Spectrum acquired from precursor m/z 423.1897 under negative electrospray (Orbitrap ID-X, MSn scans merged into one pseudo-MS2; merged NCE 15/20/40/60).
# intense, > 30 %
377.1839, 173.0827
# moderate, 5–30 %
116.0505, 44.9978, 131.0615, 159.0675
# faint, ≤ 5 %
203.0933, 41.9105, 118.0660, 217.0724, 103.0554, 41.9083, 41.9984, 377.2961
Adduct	[M+HCOO]-
Formula	C19H22N8O
Smiles	Cc1ccc(-c2nnn(CC(=O)NC3CCCN(c4cccnn4)C3)n2)cc1
Name	2-[5-(4-methylphenyl)-2H-1,2,3,4-tetrazol-2-yl]-N-[1-(pyridazin-3-yl)piperidin-3-yl]acetamide
